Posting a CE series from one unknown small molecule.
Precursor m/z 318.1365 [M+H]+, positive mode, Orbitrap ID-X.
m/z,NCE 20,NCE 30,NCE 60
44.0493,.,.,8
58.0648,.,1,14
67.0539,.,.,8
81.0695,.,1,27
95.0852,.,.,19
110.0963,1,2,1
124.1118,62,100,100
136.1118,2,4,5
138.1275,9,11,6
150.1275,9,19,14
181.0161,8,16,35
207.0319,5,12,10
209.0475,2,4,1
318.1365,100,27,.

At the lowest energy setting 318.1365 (C17H21ClN3O+) is the base peak; at the highest, 124.1118 (C8H14N+) is.
Q: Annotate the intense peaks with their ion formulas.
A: 207.0319 C10H8ClN2O+, 181.0161 C8H6ClN2O+, 150.1275 C10H16N+, 138.1275 C9H16N+, 124.1118 C8H14N+, 95.0852 C7H11+, 81.0695 C6H9+, 58.0648 C3H8N+
Q: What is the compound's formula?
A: C17H20ClN3O
Q: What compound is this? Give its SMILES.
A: Clc1ccc2oc(N3CC(N4CC5CCCC5C4)C3)nc2c1
